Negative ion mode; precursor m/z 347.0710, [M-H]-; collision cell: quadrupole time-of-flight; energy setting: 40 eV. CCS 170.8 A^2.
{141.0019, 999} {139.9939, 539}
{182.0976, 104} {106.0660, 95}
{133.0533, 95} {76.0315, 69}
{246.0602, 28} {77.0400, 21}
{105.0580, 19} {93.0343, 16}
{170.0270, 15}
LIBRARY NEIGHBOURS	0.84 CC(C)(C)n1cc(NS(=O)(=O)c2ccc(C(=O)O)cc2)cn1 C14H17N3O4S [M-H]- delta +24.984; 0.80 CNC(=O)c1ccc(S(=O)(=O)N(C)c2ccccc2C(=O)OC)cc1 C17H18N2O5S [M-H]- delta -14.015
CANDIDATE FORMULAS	C16H16N2O5S (+0.8 ppm), C11H14ClF5N4O (+1.9 ppm), C19H18ClFOS (+9.1 ppm), C25H10F2 (+9.2 ppm); 113 CHNOPSFCl formulas within 10 ppm
FORMULA	C16H16N2O5S
FRAGMENTS	141.0019 C6H5O2S-, 139.9939 C6H4O2S-, 106.0660 C7H8N-
RDBE	10
SMILES	CNC(=O)c1ccc(S(=O)(=O)Nc2cccc(CC(=O)O)c2)cc1
